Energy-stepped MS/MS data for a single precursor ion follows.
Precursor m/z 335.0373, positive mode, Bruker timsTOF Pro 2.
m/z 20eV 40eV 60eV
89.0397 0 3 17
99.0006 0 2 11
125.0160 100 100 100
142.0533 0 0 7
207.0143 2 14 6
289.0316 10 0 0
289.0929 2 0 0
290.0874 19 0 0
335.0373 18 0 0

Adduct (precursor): [M+H]+. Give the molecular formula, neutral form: C14H11ClN4O2S. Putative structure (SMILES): O=C(Cc1csc(-c2nnc[nH]2)n1)OCc1ccc(Cl)cc1.
